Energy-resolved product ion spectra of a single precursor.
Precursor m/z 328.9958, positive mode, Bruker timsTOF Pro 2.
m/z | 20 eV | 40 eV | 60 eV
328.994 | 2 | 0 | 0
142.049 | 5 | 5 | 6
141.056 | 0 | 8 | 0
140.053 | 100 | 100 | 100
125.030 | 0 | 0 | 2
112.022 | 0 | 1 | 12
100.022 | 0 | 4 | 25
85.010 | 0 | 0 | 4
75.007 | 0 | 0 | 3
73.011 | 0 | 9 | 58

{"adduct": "[M+H]+", "fragments": "140.053 C7H10NS+, 100.022 C4H6NS+", "formula": "C12H13BrN2O2S", "smiles": "Cc1cnc(C(C)(C)NC(=O)c2ccc(Br)o2)s1"}
